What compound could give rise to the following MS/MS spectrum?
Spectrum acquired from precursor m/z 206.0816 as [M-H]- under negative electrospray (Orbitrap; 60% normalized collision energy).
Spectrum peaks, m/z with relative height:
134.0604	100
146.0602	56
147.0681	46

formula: C11H13NO3
smiles: OC(=O)c1cn(C)c(=O)c2c1CCCC2
